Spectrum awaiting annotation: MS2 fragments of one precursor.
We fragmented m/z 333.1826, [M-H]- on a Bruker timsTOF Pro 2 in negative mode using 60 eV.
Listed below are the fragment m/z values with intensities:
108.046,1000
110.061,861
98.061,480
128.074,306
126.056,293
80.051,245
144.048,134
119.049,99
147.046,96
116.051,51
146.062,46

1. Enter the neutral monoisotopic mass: 334.1893
2. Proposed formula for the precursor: C18H25N2O4-
3. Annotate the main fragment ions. 110.061 C6H8NO-; 108.046 C6H6NO-; 98.061 C5H8NO-
4. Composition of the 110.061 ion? C6H8NO-
5. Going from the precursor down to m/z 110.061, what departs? C12H17NO3
6. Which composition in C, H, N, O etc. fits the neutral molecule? C18H26N2O4
7. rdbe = 7
8. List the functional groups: amide, benzene ring
9. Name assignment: 4-{[3-(2-ethoxyphenyl)propanamido]methyl}oxane-4-carboxamide
10. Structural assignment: O=C(N)C1(CNC(=O)CCc2ccccc2OCC)CCOCC1
